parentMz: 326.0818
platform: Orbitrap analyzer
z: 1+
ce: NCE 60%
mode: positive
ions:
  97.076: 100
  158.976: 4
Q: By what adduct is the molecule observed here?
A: [M+H]+
Q: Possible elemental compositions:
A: C14H17ClN3O2P (-0.5 ppm), C15H17Cl2N3O (-1.1 ppm), C10H13F6NO4 (-1.1 ppm), C13H21ClFNOS2 (+2.5 ppm); 34 CHNOPSFCl formulas within 5 ppm
Q: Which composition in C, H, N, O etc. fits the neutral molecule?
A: C15H17Cl2N3O
Q: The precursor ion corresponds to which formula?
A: C15H18Cl2N3O+
Q: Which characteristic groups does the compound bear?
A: methoxy; nitrile; benzene ring; aryl chloride
Q: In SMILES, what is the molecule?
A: c1(OC)c(C(C#N)N2N=C(C)CC2(C)C)ccc(Cl)c1Cl
